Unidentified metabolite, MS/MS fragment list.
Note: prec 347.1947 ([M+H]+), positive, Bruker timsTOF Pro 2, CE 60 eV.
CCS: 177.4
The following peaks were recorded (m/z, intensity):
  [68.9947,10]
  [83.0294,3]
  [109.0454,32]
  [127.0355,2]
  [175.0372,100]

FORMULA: C17H25F3N2O2
SMILES: CC(C)NC1(CO)CCN(Cc2ccc(OC(F)(F)F)cc2)CC1
NAME: {4-[(propan-2-yl)amino]-1-{[4-(trifluoromethoxy)phenyl]methyl}piperidin-4-yl}methanol
